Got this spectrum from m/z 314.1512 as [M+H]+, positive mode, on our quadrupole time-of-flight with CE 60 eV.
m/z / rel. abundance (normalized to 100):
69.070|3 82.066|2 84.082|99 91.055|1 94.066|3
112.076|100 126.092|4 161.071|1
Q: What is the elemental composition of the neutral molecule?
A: C17H19N3O3
Q: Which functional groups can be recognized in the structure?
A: amide; benzene ring; piperidine
Q: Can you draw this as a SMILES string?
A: CC(=O)N1CCCC(c2nc(-c3ccc4c(c3)CCO4)no2)C1
